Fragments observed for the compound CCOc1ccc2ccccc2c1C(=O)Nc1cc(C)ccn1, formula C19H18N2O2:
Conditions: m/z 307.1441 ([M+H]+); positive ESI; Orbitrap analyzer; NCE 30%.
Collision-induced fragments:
135.055 4 C7H7N2O+
171.044 17 C11H7O2+
181.065 10 C13H9O+
199.075 100 C13H11O2+
307.144 3 C19H19N2O2+
